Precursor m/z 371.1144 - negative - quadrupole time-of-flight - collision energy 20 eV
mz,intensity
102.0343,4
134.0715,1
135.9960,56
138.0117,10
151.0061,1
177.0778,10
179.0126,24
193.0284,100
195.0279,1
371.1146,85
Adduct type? [M-H]-. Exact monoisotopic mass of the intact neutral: 372.1214. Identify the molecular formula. C16H17ClN8O. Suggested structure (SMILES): Cc1nc2n(n1)CC(NC(=O)Cn1nnc(-c3ccc(Cl)cc3)n1)CC2.
